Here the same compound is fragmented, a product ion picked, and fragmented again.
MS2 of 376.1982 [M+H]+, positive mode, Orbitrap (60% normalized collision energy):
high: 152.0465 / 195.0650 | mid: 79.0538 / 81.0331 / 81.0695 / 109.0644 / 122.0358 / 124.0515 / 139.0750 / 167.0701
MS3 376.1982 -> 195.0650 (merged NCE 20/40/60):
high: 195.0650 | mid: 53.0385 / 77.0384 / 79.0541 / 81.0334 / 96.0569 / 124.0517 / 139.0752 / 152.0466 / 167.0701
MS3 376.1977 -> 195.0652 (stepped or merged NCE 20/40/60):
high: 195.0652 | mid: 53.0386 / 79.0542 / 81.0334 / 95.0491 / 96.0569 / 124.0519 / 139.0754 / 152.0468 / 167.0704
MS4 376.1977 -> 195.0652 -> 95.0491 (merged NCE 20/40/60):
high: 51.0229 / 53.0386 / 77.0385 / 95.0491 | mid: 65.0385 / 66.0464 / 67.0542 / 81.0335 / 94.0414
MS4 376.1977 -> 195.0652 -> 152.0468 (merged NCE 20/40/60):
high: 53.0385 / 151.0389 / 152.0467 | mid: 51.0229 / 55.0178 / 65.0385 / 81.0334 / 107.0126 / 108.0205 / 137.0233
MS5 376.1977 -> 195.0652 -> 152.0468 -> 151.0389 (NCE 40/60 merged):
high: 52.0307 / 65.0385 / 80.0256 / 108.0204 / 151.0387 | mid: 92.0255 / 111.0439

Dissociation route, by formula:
C18H26N5O4+ -(C8H15N5)-> C10H11O4+ -(C2H3O)-> C8H8O3+ -(H)-> C8H7O3+
FORMULA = C18H25N5O4
SMILES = C1CCCC(n2nnnc2CNC(=O)c2cc(OC)c(OC)c(OC)c2)C1
